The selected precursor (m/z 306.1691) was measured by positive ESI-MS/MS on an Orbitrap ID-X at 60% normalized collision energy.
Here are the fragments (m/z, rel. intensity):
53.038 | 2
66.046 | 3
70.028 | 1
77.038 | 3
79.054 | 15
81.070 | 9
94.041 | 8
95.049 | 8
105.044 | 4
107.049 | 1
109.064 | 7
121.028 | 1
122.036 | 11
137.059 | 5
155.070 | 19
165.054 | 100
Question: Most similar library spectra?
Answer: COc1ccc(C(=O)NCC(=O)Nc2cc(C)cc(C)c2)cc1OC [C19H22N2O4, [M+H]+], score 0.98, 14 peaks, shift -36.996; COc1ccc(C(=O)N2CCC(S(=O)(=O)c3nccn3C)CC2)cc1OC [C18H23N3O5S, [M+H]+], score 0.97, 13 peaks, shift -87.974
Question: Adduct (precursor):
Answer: [M+H]+
Question: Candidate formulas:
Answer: C12H24ClN5O2 (-0.1 ppm), C18H24FNS (+1.6 ppm), C10H20FN7O3 (+2.2 ppm), C17H23NO4 (-2.9 ppm); 8 CHNOPSFCl formulas within 5 ppm
Question: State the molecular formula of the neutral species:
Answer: C17H23NO4
Question: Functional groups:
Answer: amide, methoxy, benzene ring, morpholine
Question: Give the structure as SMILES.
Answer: COc1ccc(C(=O)N2CCOC3CCCCC32)cc1OC
